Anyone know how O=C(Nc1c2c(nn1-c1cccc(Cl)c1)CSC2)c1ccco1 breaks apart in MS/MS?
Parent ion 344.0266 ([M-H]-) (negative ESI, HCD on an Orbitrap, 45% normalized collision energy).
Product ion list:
41.9980 14
67.0183 39
71.9907 11
92.9977 7
98.9905 6
108.9859 6
126.9853 13
126.9949 5
151.0061 11
159.0193 36
175.0062 30
205.0073 23
220.0161 7
230.0120 41
276.0000 20
298.0382 38
344.0264 100
